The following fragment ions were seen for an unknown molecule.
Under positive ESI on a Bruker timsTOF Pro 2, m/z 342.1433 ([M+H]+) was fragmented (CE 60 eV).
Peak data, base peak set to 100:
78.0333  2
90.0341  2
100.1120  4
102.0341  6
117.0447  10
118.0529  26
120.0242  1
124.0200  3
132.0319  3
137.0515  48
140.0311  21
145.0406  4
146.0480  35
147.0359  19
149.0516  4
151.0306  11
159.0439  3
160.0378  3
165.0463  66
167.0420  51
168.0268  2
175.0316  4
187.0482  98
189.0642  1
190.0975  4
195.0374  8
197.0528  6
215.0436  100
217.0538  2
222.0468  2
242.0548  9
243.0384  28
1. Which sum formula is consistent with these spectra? C16H18F3N3O2
2. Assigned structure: CCN(CC1CC1)C(=O)c1ccc2[nH]c(=O)n(CC(F)(F)F)c2c1
